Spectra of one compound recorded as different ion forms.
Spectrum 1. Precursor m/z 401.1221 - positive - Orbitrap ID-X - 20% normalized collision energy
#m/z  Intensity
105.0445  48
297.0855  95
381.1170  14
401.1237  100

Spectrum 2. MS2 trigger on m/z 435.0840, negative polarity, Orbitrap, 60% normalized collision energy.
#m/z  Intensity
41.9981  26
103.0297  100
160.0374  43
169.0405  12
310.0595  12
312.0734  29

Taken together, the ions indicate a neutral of 400.1148 from 401.1221 as [M+H]+; 400.1146 from 435.0840 as [M+Cl]-.
- Anyone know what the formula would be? C20H15F3N4O2
- Formula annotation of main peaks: from the [M+Cl]- precursor, 310.0595 C17H7F3N3-, 160.0374 C7H5F3N-, 103.0297 C6H3N2-, 41.9981 CNO-
- Chemical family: Benzenoids > Benzene and substituted derivatives > Trifluoromethylbenzenes
- Annotated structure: CC(=O)C1=C(C)N(c2cccc(C(F)(F)F)c2)C(=O)NC1c1ccc(C#N)nc1
